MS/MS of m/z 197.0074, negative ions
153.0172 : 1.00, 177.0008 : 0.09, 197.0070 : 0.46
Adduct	[M-H]-
Neutral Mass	198.0151
Candidate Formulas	C9H7FO2S (-2.0 ppm), C4H8ClFN4S (+2.3 ppm), C7HF3N4 (-3.3 ppm), C6H5F3O4 (+3.5 ppm), C12H6OS (+3.7 ppm)
Formula	C9H7FO2S
Neutral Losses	FH (hydrogen fluoride) to 177.0008, CO2 (carbon dioxide) to 153.0172
Smiles	O=C(O)C1Cc2c(F)cccc2S1
Instrument	Orbitrap ID-X
Collision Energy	NCE 15%
